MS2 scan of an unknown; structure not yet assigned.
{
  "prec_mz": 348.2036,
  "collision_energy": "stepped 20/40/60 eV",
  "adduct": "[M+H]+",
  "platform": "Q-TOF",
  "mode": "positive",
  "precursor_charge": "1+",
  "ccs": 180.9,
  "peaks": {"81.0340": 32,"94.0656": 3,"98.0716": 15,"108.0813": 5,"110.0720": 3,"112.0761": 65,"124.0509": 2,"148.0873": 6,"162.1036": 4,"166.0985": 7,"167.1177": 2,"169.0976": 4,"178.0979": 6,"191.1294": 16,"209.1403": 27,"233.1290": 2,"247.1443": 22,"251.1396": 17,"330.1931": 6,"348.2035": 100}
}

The [M+H]+ assignment implies a neutral mass of 348.2036 - 1.0073 = 347.1963 Da.
For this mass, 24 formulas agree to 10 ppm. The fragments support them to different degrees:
C17H25N5O3 +1.7 ppm, 100%
C11H26N9O2P +4.7 ppm, 100%
C15H24F3N5O +8.7 ppm, 100%
Equal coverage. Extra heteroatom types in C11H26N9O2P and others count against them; C17H25N5O3 stands (+1.7 ppm, RDBE 8).
Fragment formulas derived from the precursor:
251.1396 C13H19N2O3+, loss of C4H7N3
247.1443 C14H19N2O2+, loss of C3H7N3O
209.1403 C10H17N4O+, loss of C7H9NO2
191.1294 C10H15N4+, loss of C7H11NO3
112.0761 C6H10NO+, loss of C11H16N4O2
98.0716 C4H8N3+, loss of C13H18N2O3
81.0340 C5H5O+, loss of C12H21N5O2
Matched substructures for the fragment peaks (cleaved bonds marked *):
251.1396 *C1(O)CCCN(CC(=O)N(C)Cc2ccco2)C1
247.1443 *CC1(*)CCCN(CC(=O)N(C)Cc2ccco2)C1
209.1403 *CN1CCCC(O)(Cc2nncn2C)C1
191.1294 *CN1CCCC(*)(Cc2nncn2C)C1
Confirmed: CN(Cc1ccco1)C(=O)CN1CCCC(O)(Cc2nncn2C)C1 (C17H25N5O3).
